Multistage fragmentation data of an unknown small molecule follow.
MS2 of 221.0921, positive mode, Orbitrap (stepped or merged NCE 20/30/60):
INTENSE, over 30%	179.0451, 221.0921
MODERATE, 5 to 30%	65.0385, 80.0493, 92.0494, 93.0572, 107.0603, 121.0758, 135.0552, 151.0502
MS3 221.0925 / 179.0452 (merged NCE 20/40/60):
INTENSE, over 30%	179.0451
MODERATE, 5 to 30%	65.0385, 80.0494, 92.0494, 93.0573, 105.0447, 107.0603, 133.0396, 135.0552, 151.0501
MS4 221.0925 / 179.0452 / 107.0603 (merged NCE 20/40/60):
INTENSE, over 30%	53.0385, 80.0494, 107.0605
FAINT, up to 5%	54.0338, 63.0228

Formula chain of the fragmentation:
C11H13N2O3+, minus C3H6 gives C8H7N2O3+, minus C2O3 gives C6H7N2+
ADDUCT: [M+H]+
FORMULA: C11H12N2O3
SMILES: CC(C)n1c(=O)[nH]c2ccc(C(=O)O)cc21
